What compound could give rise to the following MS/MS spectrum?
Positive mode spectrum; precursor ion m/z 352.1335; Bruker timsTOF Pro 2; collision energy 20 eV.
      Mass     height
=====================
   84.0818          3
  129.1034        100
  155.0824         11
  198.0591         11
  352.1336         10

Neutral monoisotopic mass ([M+H]+): 352.1335 - 1.0073 = 351.1262 Da
The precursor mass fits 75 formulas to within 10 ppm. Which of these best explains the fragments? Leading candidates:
C16H19ClFN5O 0.0 ppm, 100%
C11H16F3N7O3 -1.3 ppm, 100%
C14H15F2N7O2 +2.0 ppm, 100%
C16H21N3O4S +2.7 ppm, 100%
NOTE: C16H21N3O4S and C11H16F3N7O3 tie on coverage -> reporting C16H21N3O4S (+2.7 ppm, RDBE 8)
Top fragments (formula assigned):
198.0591 C9H12NO2S+, loss of C7H10N2O2
155.0824 C7H11N2O2+, loss of C9H11NO2S
129.1034 C6H13N2O+, loss of C10H9NO3S
84.0818 C5H10N+, loss of C11H12N2O4S; tetrahydropyridinium (piperidine type)
Annotation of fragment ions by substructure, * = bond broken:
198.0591 *NCC1CS(=O)(=O)c2ccccc21
155.0824 *C(=O)NC1CCCN(C)C1=O
129.1034 *NC1CCCN(C)C1=O
What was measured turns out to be c12ccccc1S(=O)(=O)CC2CNC(=O)NC1CCCN(C)C1=O, i.e. C16H21N3O4S.
